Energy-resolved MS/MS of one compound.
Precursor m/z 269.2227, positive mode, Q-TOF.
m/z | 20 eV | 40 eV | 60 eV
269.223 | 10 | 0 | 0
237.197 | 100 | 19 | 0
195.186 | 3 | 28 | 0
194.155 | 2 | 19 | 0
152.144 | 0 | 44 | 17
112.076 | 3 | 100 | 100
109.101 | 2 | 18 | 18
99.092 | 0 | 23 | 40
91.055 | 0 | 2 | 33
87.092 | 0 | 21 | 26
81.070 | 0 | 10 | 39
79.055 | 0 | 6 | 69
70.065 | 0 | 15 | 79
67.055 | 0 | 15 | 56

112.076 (C6H10NO+) becomes the base peak at high energy, while 237.197 (C14H25N2O+) holds that role at low energy.
Q: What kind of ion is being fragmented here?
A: [M+H]+
Q: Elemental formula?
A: C15H28N2O2
Q: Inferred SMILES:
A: COC1(CN2CCN(C(C)=O)CC2)CCCCCC1
